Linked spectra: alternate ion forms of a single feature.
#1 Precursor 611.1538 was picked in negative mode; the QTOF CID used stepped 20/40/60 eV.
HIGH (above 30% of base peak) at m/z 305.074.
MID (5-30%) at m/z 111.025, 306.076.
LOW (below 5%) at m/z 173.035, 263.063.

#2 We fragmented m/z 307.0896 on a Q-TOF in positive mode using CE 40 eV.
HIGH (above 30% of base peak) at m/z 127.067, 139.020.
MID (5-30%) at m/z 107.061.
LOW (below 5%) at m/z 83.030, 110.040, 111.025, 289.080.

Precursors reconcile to 306.0805 from 611.1538 as [2M-H]-; 306.0823 from 307.0896 as [M+H]+.
formula: C15H12F2N2O3
fragments: from the [M+H]+ precursor, 127.067 C6H8FN2+, 110.040 C6H5FN+
smiles: CC(=O)Nc1cc(NC(=O)c2ccc(O)cc2F)ccc1F
name: N-(3-acetamido-4-fluorophenyl)-2-fluoro-4-hydroxybenzamide
